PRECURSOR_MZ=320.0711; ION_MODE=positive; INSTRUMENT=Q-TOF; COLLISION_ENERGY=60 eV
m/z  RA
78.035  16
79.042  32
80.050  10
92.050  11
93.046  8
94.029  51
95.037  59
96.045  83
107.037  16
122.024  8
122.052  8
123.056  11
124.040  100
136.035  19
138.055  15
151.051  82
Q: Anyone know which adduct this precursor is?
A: [M+H]+
Q: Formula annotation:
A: C14H13N3O4S
Q: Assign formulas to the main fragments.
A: 124.040 C6H6NO2+, 96.045 C5H6NO+, 95.037 C5H5NO+
Q: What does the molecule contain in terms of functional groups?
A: methoxy, pyridine, thiophene
Q: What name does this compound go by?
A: 3-[(3,4-dimethoxypyridin-2-yl)methyl]-5-(thiophen-2-yl)-2,3-dihydro-1,3,4-oxadiazol-2-one
Q: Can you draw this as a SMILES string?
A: COc1ccnc(Cn2nc(-c3cccs3)oc2=O)c1OC
